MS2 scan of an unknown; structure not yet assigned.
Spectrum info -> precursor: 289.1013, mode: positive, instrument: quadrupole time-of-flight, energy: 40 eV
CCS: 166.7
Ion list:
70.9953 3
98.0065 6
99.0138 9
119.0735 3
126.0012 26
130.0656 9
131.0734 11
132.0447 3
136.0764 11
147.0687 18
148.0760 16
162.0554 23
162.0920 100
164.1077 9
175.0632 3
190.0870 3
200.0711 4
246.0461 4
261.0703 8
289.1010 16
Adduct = [M+H]+
Formula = C15H16N2O2S
Name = 6-methoxy-1-(4-methyl-1,3-thiazole-5-carbonyl)-1,2,3,4-tetrahydroquinoline
Smiles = COc1ccc2c(c1)CCCN2C(=O)c1scnc1C
